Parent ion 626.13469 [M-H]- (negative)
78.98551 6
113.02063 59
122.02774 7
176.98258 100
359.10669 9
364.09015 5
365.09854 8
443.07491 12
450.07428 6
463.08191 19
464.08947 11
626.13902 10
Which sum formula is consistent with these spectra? C29H27F2N5O5S2
Output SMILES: c1(F)ccc(S(=O)(=O)Nc2cc(-c3ccc4nccc(C#CCN5CCN(S(C)(=O)=O)CC5)c4c3)cnc2OC)c(F)c1
Instrument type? Orbitrap ID-X
Which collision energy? NCE 45
